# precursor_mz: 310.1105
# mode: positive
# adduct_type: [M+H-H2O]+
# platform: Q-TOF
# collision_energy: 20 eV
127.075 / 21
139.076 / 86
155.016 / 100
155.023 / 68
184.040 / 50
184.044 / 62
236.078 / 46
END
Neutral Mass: 327.1140
Formula: C15H21NO5S
Fragments: 184.044 C8H10NO2S+; 155.016 C7H7O2S+; 139.076 C8H11O2+
Rdbe: 6
Smiles: Cc1cccc(S(=O)(=O)NCC(C(=O)O)C2CCOCC2)c1
